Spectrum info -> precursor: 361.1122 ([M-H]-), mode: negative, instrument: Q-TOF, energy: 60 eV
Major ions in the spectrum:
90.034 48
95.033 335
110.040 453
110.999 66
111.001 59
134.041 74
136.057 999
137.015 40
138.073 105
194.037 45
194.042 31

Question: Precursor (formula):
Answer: C19H19ClFN2O2-
Question: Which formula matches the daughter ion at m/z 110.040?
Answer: C6H5FN-
Question: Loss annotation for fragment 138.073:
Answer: C11H10ClNO2
Question: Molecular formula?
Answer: C19H20ClFN2O2
Question: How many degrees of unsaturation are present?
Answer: 10
Question: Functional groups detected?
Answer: amide, benzene ring, aryl fluoride, aryl chloride
Question: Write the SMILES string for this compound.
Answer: CCN(C(=O)CCCNC(=O)c1ccc(Cl)cc1)c1ccc(F)cc1
